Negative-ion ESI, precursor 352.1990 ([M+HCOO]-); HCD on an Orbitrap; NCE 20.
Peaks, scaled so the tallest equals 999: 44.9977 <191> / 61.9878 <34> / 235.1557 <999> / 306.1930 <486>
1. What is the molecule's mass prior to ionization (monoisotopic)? 307.2008
2. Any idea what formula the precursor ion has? C16H26N5O4-
3. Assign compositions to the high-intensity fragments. 306.1930 C15H24N5O2-, 235.1557 C12H19N4O-
4. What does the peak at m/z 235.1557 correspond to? C12H19N4O-
5. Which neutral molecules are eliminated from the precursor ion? CH2O2 (formic acid from the adduct) to 306.1930
6. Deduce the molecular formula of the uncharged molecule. C15H25N5O2
7. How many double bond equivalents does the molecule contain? 6
8. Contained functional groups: amide; urea; pyrrolidine; pyrazole
9. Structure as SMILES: CCNC(=O)N1CCC(NC(=O)c2cc(C(C)C)nn2C)C1
